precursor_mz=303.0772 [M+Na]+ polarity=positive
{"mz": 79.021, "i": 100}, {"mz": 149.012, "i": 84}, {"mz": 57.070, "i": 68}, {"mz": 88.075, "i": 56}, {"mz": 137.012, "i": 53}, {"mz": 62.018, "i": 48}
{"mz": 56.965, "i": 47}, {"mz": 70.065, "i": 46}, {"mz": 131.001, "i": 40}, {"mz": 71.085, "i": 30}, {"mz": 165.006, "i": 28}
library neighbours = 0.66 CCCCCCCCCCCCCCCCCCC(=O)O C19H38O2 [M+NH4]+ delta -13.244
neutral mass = 280.0882
candidate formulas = C13H16N2O3S (-0.7 ppm), C12H18ClFO4 (+0.8 ppm), C16H12F4 (+1.7 ppm), C8H16F4N2O2S (+4.0 ppm), C13H14ClFN4 (-4.0 ppm); 17 CHNOPSFCl formulas within 5 ppm
formula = C13H16N2O3S
precursor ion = C13H16N2NaO3S+
fragments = 71.085 C5H11+; 70.065 C4H8N+; 57.070 C4H9+
diagnostic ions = 70.065 = pyrrolinium (proline/pyrrolidine immonium); 57.070 = butyl cation
smiles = O=C(O)C1CC2CCCCC2N1C(=O)c1cscn1
instrument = Orbitrap ID-X
collision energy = NCE 45
